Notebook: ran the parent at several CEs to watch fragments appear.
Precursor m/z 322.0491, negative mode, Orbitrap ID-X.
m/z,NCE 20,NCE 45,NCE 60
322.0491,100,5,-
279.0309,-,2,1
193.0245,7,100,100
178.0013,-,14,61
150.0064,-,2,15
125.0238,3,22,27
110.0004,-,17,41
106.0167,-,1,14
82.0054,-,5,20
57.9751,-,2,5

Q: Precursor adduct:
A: [M-H]-
Q: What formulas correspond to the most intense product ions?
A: 125.0238 C6H5O3-
Q: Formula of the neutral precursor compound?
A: C13H13N3O5S
Q: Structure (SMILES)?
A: COc1coc(C(=O)Nc2nnc(C3CCCO3)s2)cc1=O
Q: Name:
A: 5-methoxy-4-oxo-N-(5-tetrahydro-2-furanyl-1,3,4-thiadiazol-2-yl)-4H-pyran-2-carboxamide
